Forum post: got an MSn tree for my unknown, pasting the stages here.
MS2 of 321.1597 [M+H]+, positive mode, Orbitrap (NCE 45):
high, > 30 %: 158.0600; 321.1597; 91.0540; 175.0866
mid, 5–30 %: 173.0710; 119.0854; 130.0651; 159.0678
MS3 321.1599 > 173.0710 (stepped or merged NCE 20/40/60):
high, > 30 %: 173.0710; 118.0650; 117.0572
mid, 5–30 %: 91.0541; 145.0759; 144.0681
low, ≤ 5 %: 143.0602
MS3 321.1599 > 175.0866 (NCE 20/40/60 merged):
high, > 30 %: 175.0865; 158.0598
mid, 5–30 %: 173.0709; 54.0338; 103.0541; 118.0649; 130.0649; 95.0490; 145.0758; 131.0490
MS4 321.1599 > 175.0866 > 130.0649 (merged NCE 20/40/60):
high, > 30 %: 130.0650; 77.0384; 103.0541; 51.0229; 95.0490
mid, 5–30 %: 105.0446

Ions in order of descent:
C20H21N2O2+ -(C10H12O)-> C10H9N2O+
C20H21N2O2+ -(C10H10O)-> C10H11N2O+ -(CH3NO)-> C9H8N+
Formula: C20H20N2O2
Smiles: CCC(C(=O)NCc1ccc(-c2ccoc2)nc1)c1ccccc1
